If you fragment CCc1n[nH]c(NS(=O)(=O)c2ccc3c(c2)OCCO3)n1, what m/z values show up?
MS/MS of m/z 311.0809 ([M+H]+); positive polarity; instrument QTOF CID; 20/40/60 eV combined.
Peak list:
77.0384/4(C6H5+)  79.0177/4(C5H3O+)  80.0257/5(C3H2N3+)  107.0129/37(C6H3O2+)  111.0667/19(C4H7N4+)  112.0747/18  135.0445/38(C8H7O2+)  136.0518/20  151.0396/5  162.0555/4  163.0505/2  175.0294/6  190.0618/5  199.0071/8  245.1034/21  247.1188/3  311.0815/100(C12H15N4O4S+)
CCS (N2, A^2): 171.8
